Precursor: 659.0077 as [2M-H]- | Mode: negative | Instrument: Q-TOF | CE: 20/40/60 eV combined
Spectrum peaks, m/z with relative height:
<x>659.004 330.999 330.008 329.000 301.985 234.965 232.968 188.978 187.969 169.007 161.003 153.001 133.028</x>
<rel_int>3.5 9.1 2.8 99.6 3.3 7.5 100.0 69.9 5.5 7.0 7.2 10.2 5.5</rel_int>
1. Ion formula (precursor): C24H21Cl2N4O10S2-
2. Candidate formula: C12H11ClN2O5S
3. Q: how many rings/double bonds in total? 8
4. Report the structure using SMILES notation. Cc1oncc1NS(=O)(=O)c1cc(Cl)c(C)c(C(=O)O)c1
